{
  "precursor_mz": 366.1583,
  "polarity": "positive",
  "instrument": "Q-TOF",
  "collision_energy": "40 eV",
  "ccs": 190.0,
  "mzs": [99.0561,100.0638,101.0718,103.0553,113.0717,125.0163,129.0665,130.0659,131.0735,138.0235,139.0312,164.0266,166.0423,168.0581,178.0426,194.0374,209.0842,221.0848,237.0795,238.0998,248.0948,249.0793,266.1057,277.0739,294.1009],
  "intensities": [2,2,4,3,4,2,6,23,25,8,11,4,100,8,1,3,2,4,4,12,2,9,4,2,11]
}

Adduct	[M+H]+
Formula	C18H24ClN3O3
Fragments	294.1009 C14H17ClN3O2+; 249.0793 C13H14ClN2O+; 238.0998 C13H17ClNO+; 168.0581 C9H11ClN+; 166.0423 C9H9ClN+; 139.0312 C8H8Cl+; 131.0735 C9H9N+; 130.0659 C9H8N+
Smiles	CC1(C)COC(c2ccccc2Cl)CN1CC(=O)N1CCNC(=O)C1
